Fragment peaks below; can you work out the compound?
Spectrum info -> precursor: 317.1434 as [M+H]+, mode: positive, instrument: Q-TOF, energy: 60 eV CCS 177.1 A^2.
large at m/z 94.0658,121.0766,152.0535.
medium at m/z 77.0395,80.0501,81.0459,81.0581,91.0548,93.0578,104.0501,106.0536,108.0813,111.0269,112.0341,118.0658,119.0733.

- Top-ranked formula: C16H20N4OS
- Which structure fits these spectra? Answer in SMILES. O=C(NCc1nc2c(s1)CCCC2)C1CCc2cn[nH]c2C1
